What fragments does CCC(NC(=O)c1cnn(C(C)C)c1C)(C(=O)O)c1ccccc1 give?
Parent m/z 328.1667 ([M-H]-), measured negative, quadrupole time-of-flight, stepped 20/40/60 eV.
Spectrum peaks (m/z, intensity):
m/e	284.1762	123.0931	81.0453
relative abundance	100	15	14
assignment	C17H22N3O-	C7H11N2-	C4H5N2-
CCS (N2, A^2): 200.0
